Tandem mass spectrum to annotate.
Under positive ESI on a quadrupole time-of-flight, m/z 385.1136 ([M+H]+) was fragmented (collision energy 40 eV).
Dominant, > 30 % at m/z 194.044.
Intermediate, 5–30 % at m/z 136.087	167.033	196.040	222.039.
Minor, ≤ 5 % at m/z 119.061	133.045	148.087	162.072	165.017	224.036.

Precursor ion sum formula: C19H18FN4O2S+
Determine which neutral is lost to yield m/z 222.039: C8H9N3O
Proposed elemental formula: C19H17FN4O2S
Structure, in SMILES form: Cc1sc(=O)n(CC(=O)Nc2ccc(C3CC3)nn2)c1-c1ccc(F)cc1
